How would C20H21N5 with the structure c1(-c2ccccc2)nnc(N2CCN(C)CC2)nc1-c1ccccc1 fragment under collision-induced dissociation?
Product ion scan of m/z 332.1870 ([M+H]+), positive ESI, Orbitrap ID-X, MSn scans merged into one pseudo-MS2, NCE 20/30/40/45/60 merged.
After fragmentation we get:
tall (> 30 %):
332.1867 [C20H22N5+]; 275.1293 [C17H15N4+]; 172.0869; 129.0446
medium (5–30 %):
301.1447 [C19H17N4+]; 105.0446; 104.0494; 103.0541; 95.0490; 84.0806 [C5H10N+]; 77.0385 [C6H5+]; 69.0446 [C3H5N2+]; 51.0229 [C4H3+]; 42.0338 [C2H4N+]
short (≤ 5 %):
118.0650; 58.0650 [C3H8N+]
